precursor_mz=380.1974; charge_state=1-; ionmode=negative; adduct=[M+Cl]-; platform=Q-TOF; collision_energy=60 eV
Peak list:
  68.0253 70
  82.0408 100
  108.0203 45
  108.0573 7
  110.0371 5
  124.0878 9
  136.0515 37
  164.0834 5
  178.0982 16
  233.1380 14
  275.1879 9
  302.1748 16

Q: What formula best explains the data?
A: C17H27N7O
Q: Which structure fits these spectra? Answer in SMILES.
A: n1cnn(CC2CCCN(C(C)C(=O)Nc3ccnn3C(C)C)C2)c1
